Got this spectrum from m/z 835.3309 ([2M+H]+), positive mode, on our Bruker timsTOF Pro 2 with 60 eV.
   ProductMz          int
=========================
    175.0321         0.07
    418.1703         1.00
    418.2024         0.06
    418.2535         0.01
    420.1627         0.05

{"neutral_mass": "417.1623", "formula": "C23H23N5OS", "fragments": "418.1703 C23H24N5OS+"}
